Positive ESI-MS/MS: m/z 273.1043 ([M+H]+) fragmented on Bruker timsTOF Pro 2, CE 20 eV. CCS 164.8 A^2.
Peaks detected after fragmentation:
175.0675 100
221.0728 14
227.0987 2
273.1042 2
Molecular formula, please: C15H13FN2O2. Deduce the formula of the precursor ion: C15H14FN2O2+. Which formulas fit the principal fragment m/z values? 221.0728 C11H10FN2O2+, 175.0675 C10H8FN2+. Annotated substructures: ester; benzene ring; pyrazole; aryl fluoride; alkyne. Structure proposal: C#CC(C)OC(=O)Cc1ccn(-c2ccc(F)cc2)n1.
